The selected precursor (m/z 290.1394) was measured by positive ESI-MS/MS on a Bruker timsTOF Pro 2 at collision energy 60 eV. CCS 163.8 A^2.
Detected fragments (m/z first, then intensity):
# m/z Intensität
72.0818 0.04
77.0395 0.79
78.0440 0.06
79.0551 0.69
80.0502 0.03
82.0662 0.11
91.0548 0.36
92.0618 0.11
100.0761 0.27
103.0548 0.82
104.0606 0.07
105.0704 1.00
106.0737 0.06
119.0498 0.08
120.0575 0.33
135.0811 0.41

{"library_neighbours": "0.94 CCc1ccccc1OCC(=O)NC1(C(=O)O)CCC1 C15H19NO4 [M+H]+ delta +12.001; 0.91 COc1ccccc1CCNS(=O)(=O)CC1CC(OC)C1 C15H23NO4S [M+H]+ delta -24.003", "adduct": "[M+H-NH3]+", "neutral_mass": "306.1580", "candidate_formulas": "C9H19F5N6 (-1.5 ppm), C16H22N2O4 (+2.3 ppm), C15H27ClO4 (-3.6 ppm), C13H26N2O4S (-8.7 ppm); 24 CHNOPSFCl formulas within 10 ppm", "formula": "C16H22N2O4", "diagnostic_ions": "100.0761 = methylene-morpholinium; 91.0548 = benzyl/tropylium; 77.0395 = phenyl", "smiles": "COc1cccc(C(C)C(=O)N2CCOC(C)C2C(N)=O)c1"}
